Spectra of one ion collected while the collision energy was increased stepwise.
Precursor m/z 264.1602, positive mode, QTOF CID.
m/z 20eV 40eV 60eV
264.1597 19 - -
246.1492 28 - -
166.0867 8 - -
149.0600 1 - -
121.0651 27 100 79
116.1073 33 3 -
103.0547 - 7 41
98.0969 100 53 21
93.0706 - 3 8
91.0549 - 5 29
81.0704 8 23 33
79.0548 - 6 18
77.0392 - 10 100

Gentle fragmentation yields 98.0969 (C6H12N+) as the main ion, while stronger fragmentation makes 77.0392 (C6H5+) the main ion.
The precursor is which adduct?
[M+H]+
For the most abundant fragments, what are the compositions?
246.1492 C15H20NO2+; 121.0651 C8H9O+; 116.1073 C6H14NO+; 103.0547 C8H7+; 98.0969 C6H12N+; 91.0549 C7H7+; 81.0704 C6H9+; 79.0548 C6H7+
What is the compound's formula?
C15H21NO3
Structural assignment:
Cc1ccc(CC(=O)NC2CCCCC2O)cc1O
Compound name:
2-(3-hydroxy-4-methylphenyl)-N-[(1R,2R)-2-hydroxycyclohexyl]acetamide
